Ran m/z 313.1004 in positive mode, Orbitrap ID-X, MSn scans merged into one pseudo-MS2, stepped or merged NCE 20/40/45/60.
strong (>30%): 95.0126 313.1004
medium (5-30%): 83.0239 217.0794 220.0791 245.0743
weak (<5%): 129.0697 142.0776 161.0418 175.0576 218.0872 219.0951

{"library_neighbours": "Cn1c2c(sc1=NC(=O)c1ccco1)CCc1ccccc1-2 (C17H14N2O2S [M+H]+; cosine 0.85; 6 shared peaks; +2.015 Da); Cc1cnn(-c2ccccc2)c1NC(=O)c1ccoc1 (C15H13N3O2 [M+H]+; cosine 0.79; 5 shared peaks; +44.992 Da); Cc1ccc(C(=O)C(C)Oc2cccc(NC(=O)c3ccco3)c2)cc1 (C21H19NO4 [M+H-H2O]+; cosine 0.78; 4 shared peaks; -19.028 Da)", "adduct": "[M+H]+", "neutral_mass": "312.0932", "candidate_formulas": "C9H17F5N2O2S (+0.1 ppm), C17H16N2O2S (-0.4 ppm), C25H12 (-2.5 ppm), C12H19F3N2S2 (-3.4 ppm); 28 CHNOPSFCl formulas within 5 ppm", "formula": "C17H16N2O2S", "precursor_ion": "C17H17N2O2S+", "smiles": "Cc1ccc(-c2c(C)sc(=NC(=O)c3ccco3)n2C)cc1"}
